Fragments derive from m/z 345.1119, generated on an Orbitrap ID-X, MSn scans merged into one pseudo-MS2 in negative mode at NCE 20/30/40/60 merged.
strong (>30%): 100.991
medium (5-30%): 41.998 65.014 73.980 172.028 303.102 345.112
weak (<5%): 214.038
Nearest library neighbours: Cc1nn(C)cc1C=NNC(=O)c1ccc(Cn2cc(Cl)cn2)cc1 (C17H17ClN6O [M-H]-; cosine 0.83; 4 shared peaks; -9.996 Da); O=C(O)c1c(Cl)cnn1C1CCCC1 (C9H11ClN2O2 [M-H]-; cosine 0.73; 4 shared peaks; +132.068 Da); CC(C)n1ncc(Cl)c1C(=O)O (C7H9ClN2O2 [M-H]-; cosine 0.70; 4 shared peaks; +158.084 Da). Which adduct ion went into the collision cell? [M-H]-. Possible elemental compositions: C17H18F4O3 (-0.1 ppm), C12H24FO8P (-0.3 ppm), C15H15FN6O3 (+0.6 ppm), C17H19ClN4O2 (-1.4 ppm), C10H24ClFN6S2 (+4.4 ppm); 44 CHNOPSFCl formulas within 5 ppm. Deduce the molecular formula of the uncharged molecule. C17H19ClN4O2. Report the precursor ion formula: C17H18ClN4O2-. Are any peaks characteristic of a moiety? 41.998 = cyanate. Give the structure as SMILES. CC(=O)N1CCC(NC(=O)CCn2cc(Cl)cn2)c2ccccc21.
